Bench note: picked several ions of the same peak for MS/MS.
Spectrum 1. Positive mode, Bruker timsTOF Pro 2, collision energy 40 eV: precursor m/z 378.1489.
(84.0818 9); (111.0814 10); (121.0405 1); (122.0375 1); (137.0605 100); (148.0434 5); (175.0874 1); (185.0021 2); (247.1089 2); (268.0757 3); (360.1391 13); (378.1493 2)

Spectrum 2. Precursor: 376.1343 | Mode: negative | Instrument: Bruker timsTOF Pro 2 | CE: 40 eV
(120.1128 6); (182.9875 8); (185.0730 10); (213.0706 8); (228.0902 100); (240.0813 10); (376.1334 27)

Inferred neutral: 377.1416 from 378.1489 as [M+H]+, 377.1416 from 376.1343 as [M-H]-
{"formula": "C18H23N3O4S", "fragments": "from the [M-H]- precursor, 240.0813 C10H14N3O2S-, 228.0902 C13H12N2O2-, 213.0706 C9H13N2O2S-, 185.0730 C11H9N2O-, 182.9875 C6H3N2O3S-", "smiles": "CCc1cc(C)c(C(=O)Nc2ccc(S(=O)(=O)N3CCCCC3)cn2)o1"}
